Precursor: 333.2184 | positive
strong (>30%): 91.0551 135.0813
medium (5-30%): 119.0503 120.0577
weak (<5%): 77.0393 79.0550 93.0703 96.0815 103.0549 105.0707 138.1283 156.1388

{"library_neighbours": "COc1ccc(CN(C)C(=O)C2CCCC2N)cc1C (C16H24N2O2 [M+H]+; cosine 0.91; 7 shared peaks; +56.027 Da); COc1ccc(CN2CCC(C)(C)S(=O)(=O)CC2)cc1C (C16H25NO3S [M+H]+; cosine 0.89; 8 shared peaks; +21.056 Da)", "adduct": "[M+H]+", "neutral_mass": "332.2100", "formula": "C19H28N2O3", "precursor_ion": "C19H29N2O3+", "rdbe": "7", "groups": "methoxy; urea; benzene ring; piperidine", "smiles": "COc1ccc(CNC(=O)N2CCC(C3CCCO3)CC2)cc1C", "instrument": "Bruker timsTOF Pro 2", "collision_energy": "60 eV", "ccs": "187.5"}
